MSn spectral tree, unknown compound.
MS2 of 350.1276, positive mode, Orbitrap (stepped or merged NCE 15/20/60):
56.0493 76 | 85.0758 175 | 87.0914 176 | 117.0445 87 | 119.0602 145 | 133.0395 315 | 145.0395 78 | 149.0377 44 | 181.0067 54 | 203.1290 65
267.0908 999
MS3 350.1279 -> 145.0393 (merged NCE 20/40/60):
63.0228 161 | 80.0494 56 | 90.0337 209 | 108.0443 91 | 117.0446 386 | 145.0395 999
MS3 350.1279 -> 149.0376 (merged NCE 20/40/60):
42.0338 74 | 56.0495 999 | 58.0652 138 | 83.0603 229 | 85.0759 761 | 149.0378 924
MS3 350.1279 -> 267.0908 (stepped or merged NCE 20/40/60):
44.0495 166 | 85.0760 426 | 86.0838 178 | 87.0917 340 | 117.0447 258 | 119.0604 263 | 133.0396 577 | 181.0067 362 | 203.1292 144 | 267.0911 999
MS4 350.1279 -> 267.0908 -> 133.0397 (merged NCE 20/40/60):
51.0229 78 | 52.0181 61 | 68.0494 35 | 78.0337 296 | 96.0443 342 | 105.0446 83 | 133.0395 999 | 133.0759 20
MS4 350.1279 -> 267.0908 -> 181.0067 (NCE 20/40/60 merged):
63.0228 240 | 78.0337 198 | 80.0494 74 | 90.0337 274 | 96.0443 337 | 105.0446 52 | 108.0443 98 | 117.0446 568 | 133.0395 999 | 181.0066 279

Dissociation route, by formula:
C15H20N5O3S+ -(C11H11N3O)-> C4H9N2O2S+
C15H20N5O3S+ -(C4H5NO)-> C11H15N4O2S+ -(C4H10N2)-> C7H5N2O2S+
In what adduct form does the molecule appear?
[M+H]+
Molecular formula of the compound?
C15H19N5O3S
Any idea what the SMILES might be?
C=CCNC(=O)N1CCN(S(=O)(=O)c2c[nH]c3ncccc23)CC1
